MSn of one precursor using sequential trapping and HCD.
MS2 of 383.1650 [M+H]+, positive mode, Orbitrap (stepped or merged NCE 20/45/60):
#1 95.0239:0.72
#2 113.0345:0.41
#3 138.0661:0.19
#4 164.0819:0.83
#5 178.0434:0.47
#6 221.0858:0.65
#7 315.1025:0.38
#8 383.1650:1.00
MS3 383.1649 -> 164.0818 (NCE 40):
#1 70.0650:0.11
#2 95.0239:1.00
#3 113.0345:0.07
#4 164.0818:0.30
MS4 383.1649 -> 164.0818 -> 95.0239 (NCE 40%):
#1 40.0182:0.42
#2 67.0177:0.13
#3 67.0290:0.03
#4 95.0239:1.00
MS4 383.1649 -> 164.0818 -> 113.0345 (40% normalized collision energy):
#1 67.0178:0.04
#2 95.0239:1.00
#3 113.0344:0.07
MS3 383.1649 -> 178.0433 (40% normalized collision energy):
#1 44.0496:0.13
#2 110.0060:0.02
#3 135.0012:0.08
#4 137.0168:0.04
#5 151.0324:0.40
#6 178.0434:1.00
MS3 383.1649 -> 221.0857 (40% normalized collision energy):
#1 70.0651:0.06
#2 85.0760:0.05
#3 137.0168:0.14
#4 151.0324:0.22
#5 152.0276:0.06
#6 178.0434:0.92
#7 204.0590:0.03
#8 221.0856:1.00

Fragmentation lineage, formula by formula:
C19H23N6OS+ -(C11H13N3S)-> C8H10N3O+ -(C4H7N)-> C4H3N2O+
C19H23N6OS+ -(C11H15N3O)-> C8H8N3S+
C19H23N6OS+ -(C9H10N2O)-> C10H13N4S+
Identify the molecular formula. C19H22N6OS. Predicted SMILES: O=C(c1ccnn1C1CCCC1)N1CCN(c2ncnc3ccsc23)CC1. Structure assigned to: 1-(1-cyclopentyl-1H-pyrazole-5-carbonyl)-4-{thieno[3,2-d]pyrimidin-4-yl}piperazine.
